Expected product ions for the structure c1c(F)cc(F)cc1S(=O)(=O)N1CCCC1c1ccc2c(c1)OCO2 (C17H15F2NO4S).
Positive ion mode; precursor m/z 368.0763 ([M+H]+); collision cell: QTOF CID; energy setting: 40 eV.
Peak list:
91.0554=5.5 113.0205=9.8 [C6H3F2+] 115.0552=18.4 117.0709=100.0 127.0550=5.6 141.0266=2.1 145.0656=63.8 175.0762=51.0 176.9826=12.6 [C6H3F2O2S+] 246.0397=2.9 [C10H10F2NO2S+]
CCS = 170.7
